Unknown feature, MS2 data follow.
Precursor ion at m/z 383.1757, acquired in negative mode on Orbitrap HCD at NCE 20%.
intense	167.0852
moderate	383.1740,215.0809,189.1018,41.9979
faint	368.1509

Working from [M-H]-: M = 383.1757 + 1.0073 = 384.1830 Da.
Tolerance 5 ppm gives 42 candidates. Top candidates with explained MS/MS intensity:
C25H24N2O2 -2.1 ppm, 100%
C16H26FN6O2P -2.4 ppm, 100%
C17H26ClFN6O -2.8 ppm, 100%
Tied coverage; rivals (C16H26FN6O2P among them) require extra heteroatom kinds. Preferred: C25H24N2O2, -2.1 ppm, RDBE 15.
Given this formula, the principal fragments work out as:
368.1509 C24H20N2O2-, loss of a methyl radical (CH3)
215.0809 C12H11N2O2-, loss of C13H12
189.1018 C11H13N2O-, loss of C14H10O
167.0852 C13H11-, loss of C12H12N2O2
41.9979 CNO-, loss of C24H23NO; cyanate
Substructure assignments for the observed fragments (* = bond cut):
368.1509 *Oc1ccc2[nH]cc(CCNC(=O)C(c3ccccc3)c3ccccc3)c2c1
215.0809 *C(=O)NCCc1c[nH]c2ccc(OC)cc12
189.1018 *NCCc1c[nH]c2ccc(OC)cc12
167.0852 *C(c1ccccc1)c1ccccc1
What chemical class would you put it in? Benzene and substituted derivatives / Diphenylmethanes
The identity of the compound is [nH]1cc(CCNC(=O)C(c2ccccc2)c2ccccc2)c2cc(OC)ccc12, formula C25H24N2O2.
Caveat: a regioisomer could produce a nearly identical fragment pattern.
